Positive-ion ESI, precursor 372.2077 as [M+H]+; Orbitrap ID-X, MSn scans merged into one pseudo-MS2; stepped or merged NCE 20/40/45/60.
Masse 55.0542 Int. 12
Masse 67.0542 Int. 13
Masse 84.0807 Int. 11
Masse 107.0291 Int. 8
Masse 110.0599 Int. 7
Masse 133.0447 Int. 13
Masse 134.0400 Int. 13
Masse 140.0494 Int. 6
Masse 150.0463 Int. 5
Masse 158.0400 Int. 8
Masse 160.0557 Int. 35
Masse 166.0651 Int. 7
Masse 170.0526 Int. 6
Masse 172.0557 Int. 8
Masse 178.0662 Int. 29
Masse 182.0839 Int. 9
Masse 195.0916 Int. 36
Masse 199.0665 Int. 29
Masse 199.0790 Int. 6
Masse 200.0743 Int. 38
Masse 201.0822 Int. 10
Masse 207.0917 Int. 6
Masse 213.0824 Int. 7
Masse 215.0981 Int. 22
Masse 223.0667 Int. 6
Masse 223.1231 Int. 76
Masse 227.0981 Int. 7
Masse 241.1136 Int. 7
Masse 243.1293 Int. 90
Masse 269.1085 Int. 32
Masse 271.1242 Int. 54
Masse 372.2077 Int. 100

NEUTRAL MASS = 371.2009
FORMULA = C21H26FN3O2
PRECURSOR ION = C21H27FN3O2+
SMILES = c1cc2nc(COC)cc(N3CCCC(C(=O)NCC4CC4)C3)c2cc1F
